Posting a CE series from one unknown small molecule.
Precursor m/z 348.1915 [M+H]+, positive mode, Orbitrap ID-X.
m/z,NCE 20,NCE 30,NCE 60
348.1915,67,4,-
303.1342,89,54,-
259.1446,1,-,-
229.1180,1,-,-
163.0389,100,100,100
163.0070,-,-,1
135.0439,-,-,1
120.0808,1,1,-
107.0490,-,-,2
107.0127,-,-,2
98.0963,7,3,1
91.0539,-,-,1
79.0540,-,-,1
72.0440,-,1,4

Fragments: 303.1342 C16H19N2O4+, 163.0389 C9H7O3+
Formula: C18H25N3O4
Smiles: CN(C)C(=O)N1CCC(CNC(=O)c2cccc3c2OCCO3)CC1
